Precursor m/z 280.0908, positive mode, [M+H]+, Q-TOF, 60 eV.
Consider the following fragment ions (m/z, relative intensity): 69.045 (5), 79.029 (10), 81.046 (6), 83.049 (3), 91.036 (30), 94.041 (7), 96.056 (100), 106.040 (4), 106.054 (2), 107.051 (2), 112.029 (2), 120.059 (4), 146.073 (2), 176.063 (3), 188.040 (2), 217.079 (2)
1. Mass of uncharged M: 279.0831
2. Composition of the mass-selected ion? C10H13F3N3O3+
3. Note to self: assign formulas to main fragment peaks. 106.040 C5H4N3+; 96.056 C4H6N3+; 91.036 C4H5F2+; 79.029 C4H3N2+; 69.045 C3H5N2+
4. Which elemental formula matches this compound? C10H12F3N3O3
5. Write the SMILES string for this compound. CC(CC(=O)Nc1ccn(CC(=O)O)n1)C(F)(F)F
6. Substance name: 2-[3-(4,4,4-trifluoro-3-methylbutanamido)-1H-pyrazol-1-yl]acetic acid
